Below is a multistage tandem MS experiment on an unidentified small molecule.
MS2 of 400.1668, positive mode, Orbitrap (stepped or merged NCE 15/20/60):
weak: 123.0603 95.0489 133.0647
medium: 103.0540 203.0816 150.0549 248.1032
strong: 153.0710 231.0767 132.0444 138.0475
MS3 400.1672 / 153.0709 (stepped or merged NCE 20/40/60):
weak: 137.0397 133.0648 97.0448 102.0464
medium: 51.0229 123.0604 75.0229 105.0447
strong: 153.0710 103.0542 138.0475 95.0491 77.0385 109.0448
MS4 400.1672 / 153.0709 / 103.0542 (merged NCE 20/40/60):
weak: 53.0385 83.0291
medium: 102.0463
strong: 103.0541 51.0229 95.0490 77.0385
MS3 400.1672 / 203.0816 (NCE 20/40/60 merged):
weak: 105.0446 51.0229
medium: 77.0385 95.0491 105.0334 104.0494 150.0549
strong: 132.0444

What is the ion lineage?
C21H23FN3O4+, minus C12H13N3O3 gives C9H10FO+, minus CH3FO gives C8H7+
C21H23FN3O4+, minus C10H12FNO2 gives C11H11N2O2+
adduct	[M+H]+
formula	C21H22FN3O4
smiles	CCn1c(=O)c2ccccc2n(CC(=O)NC(C)c2cc(F)ccc2OC)c1=O
